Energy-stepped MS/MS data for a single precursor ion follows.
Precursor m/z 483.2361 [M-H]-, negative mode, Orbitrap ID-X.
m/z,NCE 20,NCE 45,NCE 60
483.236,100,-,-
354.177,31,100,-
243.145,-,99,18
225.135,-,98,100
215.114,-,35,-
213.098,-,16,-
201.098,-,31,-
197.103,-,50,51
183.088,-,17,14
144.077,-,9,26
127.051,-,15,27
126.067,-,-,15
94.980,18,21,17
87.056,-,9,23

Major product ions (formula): 354.177 C15H24N5O5-
Assigned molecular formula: C24H32N6O5
Natural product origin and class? Amino acids and Peptides > Oligopeptides > Cyclic peptides
What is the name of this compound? Segetalin b
Write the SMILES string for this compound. CC1NC(=O)C(Cc2c[nH]c3ccccc23)NC(=O)C(C)NC(=O)C(C(C)C)NC(=O)CNC1=O
Where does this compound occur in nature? Gypsophila vaccaria
